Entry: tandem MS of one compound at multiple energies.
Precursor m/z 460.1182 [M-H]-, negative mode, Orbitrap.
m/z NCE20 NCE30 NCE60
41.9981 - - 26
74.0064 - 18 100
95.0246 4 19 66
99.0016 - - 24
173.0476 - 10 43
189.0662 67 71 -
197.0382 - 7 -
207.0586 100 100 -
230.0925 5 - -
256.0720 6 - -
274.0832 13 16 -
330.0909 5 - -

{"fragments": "274.0832 C13H12N3O4-; 189.0662 C10H9N2O2-; 99.0016 C3H3N2S-; 95.0246 C4H3N2O-; 74.0064 C2H4NS-; 41.9981 CNO-", "formula": "C21H23N3O7S", "class": "Organoheterocyclic compounds > Lactams > Beta lactams", "smiles": "Cc1oc(=O)oc1COC(=O)C1N2C(=O)C(NC(=O)C(N)c3ccccc3)C2SC1(C)C", "name": "Lenampicillin"}
